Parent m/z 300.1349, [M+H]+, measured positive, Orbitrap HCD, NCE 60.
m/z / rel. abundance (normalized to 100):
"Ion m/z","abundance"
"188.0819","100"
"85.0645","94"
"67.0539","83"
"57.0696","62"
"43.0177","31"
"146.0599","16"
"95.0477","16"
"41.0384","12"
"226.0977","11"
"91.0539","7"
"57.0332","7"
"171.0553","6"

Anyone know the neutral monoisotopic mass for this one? 299.1270
Elemental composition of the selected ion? C16H18N3O3+
Interpreted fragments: 188.0819 C10H10N3O+; 85.0645 C5H9O+; 67.0539 C5H7+
m/z 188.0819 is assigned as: C10H10N3O+
Which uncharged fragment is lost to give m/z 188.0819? C6H8O2
Which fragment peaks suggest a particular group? 57.0696 = butyl cation
Formula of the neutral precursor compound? C16H17N3O3
RDB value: 10
Structural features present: amide; benzene ring; pyrimidine
Compound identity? N-(5-phenoxypyrimidin-2-yl)oxane-2-carboxamide
Elucidated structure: O=C(Nc1ncc(Oc2ccccc2)cn1)C1CCCCO1
